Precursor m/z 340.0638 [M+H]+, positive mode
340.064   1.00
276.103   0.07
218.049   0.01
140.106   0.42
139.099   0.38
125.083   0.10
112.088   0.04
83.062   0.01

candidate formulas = C13H14ClN5O2S (+2.5 ppm), C9H18N5O3PS2 (-6.9 ppm), C9H20F2NO4PS2 (+7.6 ppm); 97 CHNOPSFCl formulas within 10 ppm
formula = C13H14ClN5O2S
fragments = 139.099 C6H11N4+; 125.083 C5H9N4+; 112.088 C5H10N3+
smiles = CC(C)c1nc(NS(=O)(=O)c2cccc(Cl)c2C#N)n(C)n1
instrument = Bruker timsTOF Pro 2
collision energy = 20/40/60 eV combined
ccs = 171.6
